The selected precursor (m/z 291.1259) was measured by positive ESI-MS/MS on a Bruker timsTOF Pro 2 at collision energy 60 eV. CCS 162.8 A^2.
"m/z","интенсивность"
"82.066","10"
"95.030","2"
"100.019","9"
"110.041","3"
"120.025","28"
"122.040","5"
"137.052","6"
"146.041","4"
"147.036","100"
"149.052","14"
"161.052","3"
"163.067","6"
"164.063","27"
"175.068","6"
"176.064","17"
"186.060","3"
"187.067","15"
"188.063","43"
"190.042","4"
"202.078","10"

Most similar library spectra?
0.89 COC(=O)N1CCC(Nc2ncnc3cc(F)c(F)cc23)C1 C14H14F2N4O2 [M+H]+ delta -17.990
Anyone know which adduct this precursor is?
[M+H]+
Top-ranked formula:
C14H15FN4O2
Detected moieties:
methoxy; carbamate; benzene ring; pyrrolidine; pyrimidine; aryl fluoride
Compound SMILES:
COC(=O)N1CCC(Nc2ncnc3ccc(F)cc23)C1
Substance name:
methyl 3-[(6-fluoroquinazolin-4-yl)amino]pyrrolidine-1-carboxylate
